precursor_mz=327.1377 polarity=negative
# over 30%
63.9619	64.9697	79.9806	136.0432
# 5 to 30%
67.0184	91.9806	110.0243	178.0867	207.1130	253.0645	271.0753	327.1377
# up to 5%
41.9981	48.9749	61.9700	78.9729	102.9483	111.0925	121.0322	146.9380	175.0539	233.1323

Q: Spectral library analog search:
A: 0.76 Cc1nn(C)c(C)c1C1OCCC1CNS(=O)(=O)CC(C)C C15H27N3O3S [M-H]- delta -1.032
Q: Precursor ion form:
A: [M-H]-
Q: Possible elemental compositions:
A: C10H25ClN6O2S (+0.5 ppm), C9H25N6O3PS (+1.0 ppm), C15H24N2O4S (-2.1 ppm), C21H19F3 (+3.3 ppm), C14H27F2O2PS (+3.8 ppm); 25 CHNOPSFCl formulas within 5 ppm
Q: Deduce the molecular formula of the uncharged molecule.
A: C15H24N2O4S
Q: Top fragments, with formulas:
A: 271.0753 C11H15N2O4S-; 178.0867 C10H12NO2-; 136.0432 C4H10NO2S-; 91.9806 CH2NO2S-; 79.9806 H2NO2S-; 67.0184 C4H3O-; 64.9697 HO2S-; 63.9619 O2S-
Q: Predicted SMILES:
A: CCCCS(=O)(=O)NCC1CCN(C(=O)c2ccoc2)CC1
Q: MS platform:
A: Orbitrap ID-X
Q: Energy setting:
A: NCE 45
